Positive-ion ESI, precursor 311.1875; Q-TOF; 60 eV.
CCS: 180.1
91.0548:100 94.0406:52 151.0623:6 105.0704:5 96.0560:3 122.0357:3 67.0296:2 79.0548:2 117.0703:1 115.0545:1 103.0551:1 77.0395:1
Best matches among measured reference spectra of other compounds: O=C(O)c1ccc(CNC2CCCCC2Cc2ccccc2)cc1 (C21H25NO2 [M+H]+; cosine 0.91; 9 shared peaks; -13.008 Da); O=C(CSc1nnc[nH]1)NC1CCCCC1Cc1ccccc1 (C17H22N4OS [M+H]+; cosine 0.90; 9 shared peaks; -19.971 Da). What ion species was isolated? [M+H]+. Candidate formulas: C15H23FN4O2 (-0.9 ppm), C18H22N4O (+2.8 ppm), C8H20F2N10O (+4.1 ppm), C15H26N4OS (-8.1 ppm), C12H27ClN4O3 (+9.8 ppm); 23 CHNOPSFCl formulas within 10 ppm. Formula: C18H22N4O. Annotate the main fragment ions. 151.0623 C6H7N4O+, 94.0406 C4H4N3+, 91.0548 C7H7+. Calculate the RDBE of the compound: 10. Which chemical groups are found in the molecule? amide, benzene ring. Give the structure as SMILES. Nc1nccnc1C(=O)NC(Cc1ccccc1)C1CCCC1.
